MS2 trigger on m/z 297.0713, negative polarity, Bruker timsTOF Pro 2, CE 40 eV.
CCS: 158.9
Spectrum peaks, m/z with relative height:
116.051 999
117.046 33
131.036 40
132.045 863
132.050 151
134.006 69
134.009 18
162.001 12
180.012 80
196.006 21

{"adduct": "[M-H]-", "formula": "C13H15FN2O3S", "smiles": "Cc1ccc(C#N)cc1S(=O)(=O)N1CC(F)CC1CO"}
